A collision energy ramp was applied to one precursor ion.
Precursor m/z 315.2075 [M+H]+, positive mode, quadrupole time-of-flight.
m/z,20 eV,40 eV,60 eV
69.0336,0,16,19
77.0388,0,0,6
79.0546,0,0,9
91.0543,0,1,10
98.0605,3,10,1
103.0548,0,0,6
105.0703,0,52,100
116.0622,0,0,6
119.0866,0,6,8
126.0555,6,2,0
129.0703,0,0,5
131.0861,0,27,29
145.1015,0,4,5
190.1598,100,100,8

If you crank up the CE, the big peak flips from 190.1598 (C13H20N+) to 105.0703 (C8H9+).
Question: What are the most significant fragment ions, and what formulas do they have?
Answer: 190.1598 C13H20N+, 131.0861 C10H11+, 105.0703 C8H9+, 98.0605 C5H8NO+, 69.0336 C4H5O+
Question: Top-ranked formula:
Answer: C19H26N2O2
Question: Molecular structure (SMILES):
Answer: Cc1ccc(CC2CCCN(C(=O)CNC(=O)C3CC3)C2)cc1
Question: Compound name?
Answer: N-(2-{3-[(4-methylphenyl)methyl]piperidin-1-yl}-2-oxoethyl)cyclopropanecarboxamide
